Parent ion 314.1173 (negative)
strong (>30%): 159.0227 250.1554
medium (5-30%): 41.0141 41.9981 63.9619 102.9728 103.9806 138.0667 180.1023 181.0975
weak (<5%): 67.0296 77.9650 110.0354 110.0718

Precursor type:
[M-H]-
What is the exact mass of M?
315.1253
From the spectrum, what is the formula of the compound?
C13H21N3O4S
Sum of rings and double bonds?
5
Enter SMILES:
S(=O)(=O)(Cc1noc(C2(O)CCC(C)CC2)n1)NC1CC1
Instrument:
Orbitrap ID-X
Energy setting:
merged NCE 15/20/60
